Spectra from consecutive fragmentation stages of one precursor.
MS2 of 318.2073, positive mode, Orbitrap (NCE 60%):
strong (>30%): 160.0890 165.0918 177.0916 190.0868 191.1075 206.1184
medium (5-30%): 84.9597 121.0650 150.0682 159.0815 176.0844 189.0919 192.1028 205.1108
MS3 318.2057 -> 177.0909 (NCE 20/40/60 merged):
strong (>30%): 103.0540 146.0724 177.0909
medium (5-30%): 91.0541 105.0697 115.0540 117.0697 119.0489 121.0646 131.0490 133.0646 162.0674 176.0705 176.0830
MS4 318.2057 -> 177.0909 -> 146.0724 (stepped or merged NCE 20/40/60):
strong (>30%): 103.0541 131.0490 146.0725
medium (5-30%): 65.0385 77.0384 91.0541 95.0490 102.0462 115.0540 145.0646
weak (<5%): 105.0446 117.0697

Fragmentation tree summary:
C19H28NO3+ -(C8H15NO)-> C11H13O2+ -(CH3O)-> C10H10O+
1. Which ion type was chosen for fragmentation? [M+H]+
2. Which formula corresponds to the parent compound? C19H27NO3
3. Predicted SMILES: COc1cc2c(cc1OC)C1C(CC(C)C)C(=O)CCN1CC2
